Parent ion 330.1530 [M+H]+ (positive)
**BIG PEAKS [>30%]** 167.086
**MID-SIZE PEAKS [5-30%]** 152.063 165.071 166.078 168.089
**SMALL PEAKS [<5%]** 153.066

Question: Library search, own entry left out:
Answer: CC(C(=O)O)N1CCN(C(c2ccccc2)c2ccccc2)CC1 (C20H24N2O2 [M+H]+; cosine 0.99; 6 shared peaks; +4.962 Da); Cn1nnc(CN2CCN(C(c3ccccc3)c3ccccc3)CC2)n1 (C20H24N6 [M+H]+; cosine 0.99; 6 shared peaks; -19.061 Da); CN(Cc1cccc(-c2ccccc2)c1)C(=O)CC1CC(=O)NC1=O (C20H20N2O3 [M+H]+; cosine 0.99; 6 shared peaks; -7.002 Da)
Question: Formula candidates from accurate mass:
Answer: C19H23NO2S (+2.4 ppm), C16H21F2NO4 (+5.6 ppm), C12H24FNO8 (-8.7 ppm), C10H22F2N5O3P (+8.8 ppm), C15H27Cl2F2N (-9.5 ppm); 44 CHNOPSFCl formulas within 10 ppm
Question: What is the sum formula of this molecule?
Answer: C19H23NO2S
Question: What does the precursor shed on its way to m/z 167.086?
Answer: C6H13NO2S
Question: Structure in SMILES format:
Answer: CS(=O)(=O)C1CCCN(C(c2ccccc2)c2ccccc2)C1
Question: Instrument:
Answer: Bruker timsTOF Pro 2
Question: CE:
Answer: 20/40/60 eV combined
Question: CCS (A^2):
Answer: 174.1
